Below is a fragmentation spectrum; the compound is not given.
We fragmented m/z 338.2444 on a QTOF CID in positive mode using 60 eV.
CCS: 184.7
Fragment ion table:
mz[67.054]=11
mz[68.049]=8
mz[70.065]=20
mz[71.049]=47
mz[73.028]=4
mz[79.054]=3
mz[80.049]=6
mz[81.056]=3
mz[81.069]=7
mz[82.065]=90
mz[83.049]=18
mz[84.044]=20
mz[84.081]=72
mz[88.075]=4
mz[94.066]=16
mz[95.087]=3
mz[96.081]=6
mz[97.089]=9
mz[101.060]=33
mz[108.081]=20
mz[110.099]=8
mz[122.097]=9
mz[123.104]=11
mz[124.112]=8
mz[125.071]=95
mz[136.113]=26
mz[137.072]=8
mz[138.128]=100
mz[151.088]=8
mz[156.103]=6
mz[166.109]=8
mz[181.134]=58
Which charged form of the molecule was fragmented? [M+H]+. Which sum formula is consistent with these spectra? C18H31N3O3. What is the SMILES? C1N(C(=O)NC2CCN(CC(=C)C)CC2)CC(C)OC12CCOC2.
